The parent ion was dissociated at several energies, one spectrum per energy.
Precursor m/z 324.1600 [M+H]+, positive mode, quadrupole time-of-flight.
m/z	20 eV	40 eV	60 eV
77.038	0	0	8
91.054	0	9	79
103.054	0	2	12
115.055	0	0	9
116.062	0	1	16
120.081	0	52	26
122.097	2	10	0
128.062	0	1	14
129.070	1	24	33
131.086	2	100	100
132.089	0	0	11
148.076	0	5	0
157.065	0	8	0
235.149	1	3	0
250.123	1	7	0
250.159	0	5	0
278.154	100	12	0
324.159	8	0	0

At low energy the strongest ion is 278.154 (C19H20NO+), but at high energy 131.086 (C10H11+) outgrows it.
Fragments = 278.154 C19H20NO+, 131.086 C10H11+, 129.070 C10H9+, 128.062 C10H8+, 120.081 C8H10N+, 116.062 C9H8+, 103.054 C8H7+, 91.054 C7H7+
Formula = C20H21NO3
Smiles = c1cccc2c1CCCC2C(=O)Nc1cccc(C(C)C(=O)O)c1
